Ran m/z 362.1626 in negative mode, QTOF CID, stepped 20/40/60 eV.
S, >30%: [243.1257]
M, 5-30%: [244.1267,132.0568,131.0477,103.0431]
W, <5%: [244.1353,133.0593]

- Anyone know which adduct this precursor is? [M-H]-
- So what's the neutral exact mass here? 363.1695
- Proposed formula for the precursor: C20H20N5O2-
- Assignment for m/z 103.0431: C7H5N-
- What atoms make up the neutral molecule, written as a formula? C20H21N5O2
- Can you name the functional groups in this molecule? amide; urea; benzene ring; piperidine; pyrazole
- Tentative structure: O=C(Nc1ccc2[nH]ncc2c1)C1CCN(C(=O)Nc2ccccc2)CC1
